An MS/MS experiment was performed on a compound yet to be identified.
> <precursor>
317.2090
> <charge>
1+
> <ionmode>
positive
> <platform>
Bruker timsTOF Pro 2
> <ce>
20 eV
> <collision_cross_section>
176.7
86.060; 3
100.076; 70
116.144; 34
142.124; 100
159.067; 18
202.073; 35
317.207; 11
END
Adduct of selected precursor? [M+H]+. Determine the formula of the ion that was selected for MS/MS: C16H25N6O+. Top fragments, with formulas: 202.073 C9H8N5O+, 142.124 C8H16NO+, 100.076 C5H10NO+. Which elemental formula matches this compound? C16H24N6O. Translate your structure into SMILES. CC(C)CN(C(=O)NCc1cccnc1-n1cncn1)C(C)C.
